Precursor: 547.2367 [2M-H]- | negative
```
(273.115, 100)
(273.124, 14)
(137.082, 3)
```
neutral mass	274.1230
formula	C14H15FN4O
precursor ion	C28H29F2N8O2-
groups	amide; benzene ring; aryl fluoride
smiles	c1nnc(C2(NC(=O)Cc3ccc(F)cc3)CCC2)[nH]1
instrument	Bruker timsTOF Pro 2
collision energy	20 eV
ccs	224.3
